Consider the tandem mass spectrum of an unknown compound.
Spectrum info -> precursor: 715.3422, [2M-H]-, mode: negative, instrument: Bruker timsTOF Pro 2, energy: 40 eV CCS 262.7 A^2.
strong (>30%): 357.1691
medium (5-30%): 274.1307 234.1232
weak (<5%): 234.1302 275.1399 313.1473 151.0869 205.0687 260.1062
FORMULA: C17H22N6O3
SMILES: CC1Cc2c(C(=O)N3CCN(c4cnn(C)c4)C(=O)C3)n[nH]c2C(C)O1
